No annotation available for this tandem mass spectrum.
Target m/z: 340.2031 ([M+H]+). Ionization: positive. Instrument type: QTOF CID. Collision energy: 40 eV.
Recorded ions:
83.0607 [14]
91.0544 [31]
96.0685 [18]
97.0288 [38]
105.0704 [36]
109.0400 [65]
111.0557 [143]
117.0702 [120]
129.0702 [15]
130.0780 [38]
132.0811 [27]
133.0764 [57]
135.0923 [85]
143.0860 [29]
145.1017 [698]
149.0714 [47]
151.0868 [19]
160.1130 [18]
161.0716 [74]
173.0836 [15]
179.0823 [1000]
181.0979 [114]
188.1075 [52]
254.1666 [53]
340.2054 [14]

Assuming [M+H]+, what neutral mass results? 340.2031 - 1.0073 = 339.1958 Da.
Neutral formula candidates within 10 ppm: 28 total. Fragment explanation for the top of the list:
C17H26FN3O3 0.0 ppm, 98%
C13H25N9S +1.4 ppm, 82%
C10H26FN9OS -2.0 ppm, 76%
C20H25N3O2 +3.4 ppm, 100%
C17H29N3O2S -6.6 ppm, 98%
Equal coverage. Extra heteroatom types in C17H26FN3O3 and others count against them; C20H25N3O2 stands (+3.4 ppm, RDBE 10).
Proposed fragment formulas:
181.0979 C9H13N2O2+, loss of C11H13N
179.0823 C9H11N2O2+, loss of C11H15N
161.0716 C9H9N2O+, loss of C11H17NO
145.1017 C11H13+, loss of C9H13N3O2
135.0923 C8H11N2+, loss of C12H15NO2
133.0764 C8H9N2+, loss of C12H17NO2
117.0702 C9H9+, loss of C11H17N3O2
111.0557 C5H7N2O+, loss of C15H19NO
109.0400 C5H5N2O+, loss of C15H21NO
Solution: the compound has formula C20H25N3O2 and SMILES Cn1ccnc1C1OCCC1C(=O)N1Cc2ccccc2C(C)(C)C1.
